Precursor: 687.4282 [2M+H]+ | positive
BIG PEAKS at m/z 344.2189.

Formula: C17H25N7O
Precursor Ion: C34H51N14O2+
Instrument: Bruker timsTOF Pro 2
Collision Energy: 40 eV
